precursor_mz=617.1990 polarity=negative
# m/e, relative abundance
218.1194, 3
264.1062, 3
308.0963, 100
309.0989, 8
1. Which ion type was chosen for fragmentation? [2M-H]-
2. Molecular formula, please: C15H19NO4S
3. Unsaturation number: 7
4. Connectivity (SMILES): COc1ccccc1CCC(=O)NC1(C(=O)O)CCSC1
5. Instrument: Bruker timsTOF Pro 2
6. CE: 20 eV
7. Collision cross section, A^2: 235.8
